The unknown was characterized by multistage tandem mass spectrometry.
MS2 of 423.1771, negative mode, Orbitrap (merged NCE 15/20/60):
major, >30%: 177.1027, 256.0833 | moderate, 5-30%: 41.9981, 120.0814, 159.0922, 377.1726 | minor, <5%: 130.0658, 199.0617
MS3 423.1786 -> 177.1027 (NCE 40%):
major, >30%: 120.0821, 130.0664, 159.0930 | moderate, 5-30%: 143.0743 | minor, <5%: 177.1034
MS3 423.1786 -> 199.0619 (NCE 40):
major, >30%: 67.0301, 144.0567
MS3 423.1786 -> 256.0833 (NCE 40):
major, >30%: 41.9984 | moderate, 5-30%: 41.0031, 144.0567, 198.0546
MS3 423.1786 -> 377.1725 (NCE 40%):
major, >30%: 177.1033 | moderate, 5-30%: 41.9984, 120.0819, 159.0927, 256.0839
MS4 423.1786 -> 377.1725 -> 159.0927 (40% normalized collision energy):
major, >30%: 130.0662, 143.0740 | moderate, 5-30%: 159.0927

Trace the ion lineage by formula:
C21H23N6O4- -(C11H10N4O3)-> C10H13N2O-
C21H23N6O4- -(C11H16N2O3)-> C10H7N4O-
C21H23N6O4- -(C9H13NO2)-> C12H10N5O2-
C21H23N6O4- -(CH2O2)-> C20H21N6O2- -(C10H10N4O2)-> C10H11N2-
Fragmented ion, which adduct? [M+HCOO]-. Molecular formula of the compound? C20H22N6O2. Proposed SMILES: Cc1cccc(C)c1NC(=O)CNC(=O)NCc1ccnc(-n2ccnc2)c1.
